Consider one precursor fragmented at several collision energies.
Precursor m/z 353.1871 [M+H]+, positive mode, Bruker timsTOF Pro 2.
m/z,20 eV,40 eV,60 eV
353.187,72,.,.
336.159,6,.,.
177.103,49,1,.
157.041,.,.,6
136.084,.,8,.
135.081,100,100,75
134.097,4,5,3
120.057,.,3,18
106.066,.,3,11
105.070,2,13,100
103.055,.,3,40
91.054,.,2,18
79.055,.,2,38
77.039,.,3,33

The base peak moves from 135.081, C9H11O+, at the lowest energy to 105.070, C8H9+, at the highest.
- Annotate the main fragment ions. 177.103 C10H13N2O+; 135.081 C9H11O+; 120.057 C8H8O+; 106.066 C7H8N+; 105.070 C8H9+; 103.055 C8H7+; 91.054 C7H7+; 79.055 C6H7+
- Suggest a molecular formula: C21H24N2O3
- Annotated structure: C1CCc2c(C(N)=O)cccc2N1C(=O)CC(C)c1ccc(OC)cc1
